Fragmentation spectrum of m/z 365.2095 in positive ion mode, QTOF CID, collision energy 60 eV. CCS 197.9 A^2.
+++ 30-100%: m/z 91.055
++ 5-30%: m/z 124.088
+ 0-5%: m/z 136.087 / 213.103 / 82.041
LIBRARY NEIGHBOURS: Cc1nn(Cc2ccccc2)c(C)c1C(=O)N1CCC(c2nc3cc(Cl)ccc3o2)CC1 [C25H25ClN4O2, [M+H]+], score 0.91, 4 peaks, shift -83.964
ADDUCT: [M+H]+
FORMULA: C20H24N6O
FRAGMENTS: 136.087 C7H10N3+; 124.088 C6H10N3+; 91.055 C7H7+
DIAGNOSTIC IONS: 91.055 = benzyl/tropylium
SMILES: CCc1c(C(=O)NCc2nnc3n2CCCC3)cnn1Cc1ccccc1
